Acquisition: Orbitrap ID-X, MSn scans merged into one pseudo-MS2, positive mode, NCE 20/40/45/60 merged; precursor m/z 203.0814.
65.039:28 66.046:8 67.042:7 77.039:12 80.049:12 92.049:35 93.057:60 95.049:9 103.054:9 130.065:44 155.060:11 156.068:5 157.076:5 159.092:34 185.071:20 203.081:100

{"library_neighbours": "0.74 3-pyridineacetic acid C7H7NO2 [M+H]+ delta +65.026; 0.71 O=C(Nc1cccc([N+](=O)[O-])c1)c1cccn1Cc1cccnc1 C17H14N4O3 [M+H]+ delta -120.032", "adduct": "[M+H]+", "neutral_mass": "202.0742", "candidate_formulas": "C11H10N2O2 (-0.5 ppm), C8H14ClF3 (+2.5 ppm), C6H11ClN6 (+3.7 ppm)", "formula": "C11H10N2O2", "smiles": "c1ccncc1Cn1cccc1C(=O)O"}
